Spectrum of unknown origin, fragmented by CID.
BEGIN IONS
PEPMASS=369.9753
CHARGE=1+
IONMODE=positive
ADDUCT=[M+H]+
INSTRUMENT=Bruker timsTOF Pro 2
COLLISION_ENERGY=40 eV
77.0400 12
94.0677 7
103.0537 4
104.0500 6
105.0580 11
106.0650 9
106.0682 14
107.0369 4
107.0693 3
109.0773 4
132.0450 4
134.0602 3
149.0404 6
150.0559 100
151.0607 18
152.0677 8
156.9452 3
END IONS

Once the [M+H]+ adduct is accounted for, M = 369.9753 - 1.0073 = 368.9680 Da.
Elemental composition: C14H12BrNO4S, +2.7 ppm, RDBE 9.
Working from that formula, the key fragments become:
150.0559 C8H8NO2+, loss of C6H5BrO2S
132.0450 C8H6NO+, loss of C6H7BrO3S
107.0369 C6H5NO+, loss of C8H8BrO3S
106.0650 C7H8N+, loss of C7H5BrO4S
105.0580 C7H7N+, loss of C7H6BrO4S
104.0500 C7H6N+, loss of C7H7BrO4S
77.0400 C6H5+, loss of C8H8BrNO4S; phenyl
What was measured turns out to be Cc1cc(C(=O)O)ccc1NS(=O)(=O)c1cccc(Br)c1, i.e. C14H12BrNO4S.
